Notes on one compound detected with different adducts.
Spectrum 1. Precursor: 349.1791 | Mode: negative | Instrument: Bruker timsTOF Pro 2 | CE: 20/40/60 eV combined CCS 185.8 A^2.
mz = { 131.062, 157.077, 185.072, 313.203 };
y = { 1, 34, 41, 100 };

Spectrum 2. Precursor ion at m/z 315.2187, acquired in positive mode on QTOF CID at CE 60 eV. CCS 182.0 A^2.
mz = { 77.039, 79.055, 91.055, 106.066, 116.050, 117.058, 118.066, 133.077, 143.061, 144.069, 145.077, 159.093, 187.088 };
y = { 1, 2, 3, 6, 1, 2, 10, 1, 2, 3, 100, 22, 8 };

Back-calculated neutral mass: 314.2097 from 349.1791 as [M+Cl]-; 314.2114 from 315.2187 as [M+H]+.
Formula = C18H26N4O
Fragments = from the [M+H]+ precursor, 187.088 C11H11N2O+; 159.093 C10H11N2+; 145.077 C9H9N2+; 118.066 C8H8N+; 106.066 C7H8N+
Smiles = Cc1cccc2[nH]c(CCC(=O)N3CCCC(C(C)N)C3)nc12
